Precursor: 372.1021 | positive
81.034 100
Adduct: [M+H]+
Candidate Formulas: C19H13N7S (-1.3 ppm), C18H17N3O4S (+2.3 ppm), C7H18Cl2F3N9O (-4.1 ppm), C13H23FNO6PS (-5.3 ppm), C19H18FN3S2 (+5.9 ppm); 122 CHNOPSFCl formulas within 10 ppm
Formula: C18H17N3O4S
Precursor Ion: C18H18N3O4S+
Fragments: 81.034 C5H5O+
Rdbe: 12
Smiles: COc1cccc(-c2nnc(SC3CCOC3=O)n2Cc2ccco2)c1
Instrument: Bruker timsTOF Pro 2
Collision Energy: 40 eV
Ccs: 183.5
